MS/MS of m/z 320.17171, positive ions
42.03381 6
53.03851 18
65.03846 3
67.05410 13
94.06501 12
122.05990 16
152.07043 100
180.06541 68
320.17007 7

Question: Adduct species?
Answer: [M+H]+
Question: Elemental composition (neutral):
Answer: C15H21N5O3
Question: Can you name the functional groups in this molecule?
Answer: amide, methoxy, pyridine
Question: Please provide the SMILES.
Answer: c1c(C)n(CC(=O)Nc2n[nH]c(CC(C)C)n2)cc(OC)c1=O
Question: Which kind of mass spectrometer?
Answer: Orbitrap ID-X, MSn scans merged into one pseudo-MS2
Question: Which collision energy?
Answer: NCE 15/20/40/60 merged
